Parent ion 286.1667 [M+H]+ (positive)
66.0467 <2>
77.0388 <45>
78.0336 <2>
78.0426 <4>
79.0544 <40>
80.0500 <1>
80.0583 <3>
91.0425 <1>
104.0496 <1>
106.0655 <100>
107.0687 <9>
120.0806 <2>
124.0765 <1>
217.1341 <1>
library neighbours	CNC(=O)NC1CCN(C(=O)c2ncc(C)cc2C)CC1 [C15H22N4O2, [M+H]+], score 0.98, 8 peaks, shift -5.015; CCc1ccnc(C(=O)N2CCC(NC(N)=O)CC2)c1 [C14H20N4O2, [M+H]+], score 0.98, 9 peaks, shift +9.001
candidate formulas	C15H19N5O (+1.6 ppm), C13H24N3O2P (-4.2 ppm), C12H25F2NO2S (+7.1 ppm), C9H24ClN5O3 (+9.3 ppm); 15 CHNOPSFCl formulas within 10 ppm
formula	C15H19N5O
fragments	106.0655 C7H8N+, 77.0388 C6H5+
groups	amide; pyridine; pyrrolidine
smiles	CCc1ccnc(C(=O)N2CCCC2Cn2ccnn2)c1
name	4-ethyl-2-[(2S)-2-[(1H-1,2,3-triazol-1-yl)methyl]pyrrolidine-1-carbonyl]pyridine
instrument	Bruker timsTOF Pro 2
collision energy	60 eV
ccs	162.7
